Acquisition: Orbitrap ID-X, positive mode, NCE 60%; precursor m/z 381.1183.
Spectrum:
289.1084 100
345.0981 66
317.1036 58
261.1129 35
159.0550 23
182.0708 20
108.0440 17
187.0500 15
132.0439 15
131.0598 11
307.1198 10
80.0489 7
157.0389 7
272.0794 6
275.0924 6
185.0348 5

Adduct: [M+H]+
Precursor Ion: C19H17N4O5+
Neutral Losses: H4O2 (two waters) to 345.0981
Formula: C19H16N4O5
Groups: carboxylic acid, phenol, aniline nitrogen, benzene ring, pyrimidine
Smiles: c1(O)ccc(Nc2ccnc(Nc3ccc(CC(=O)O)cc3)n2)cc1C(=O)O
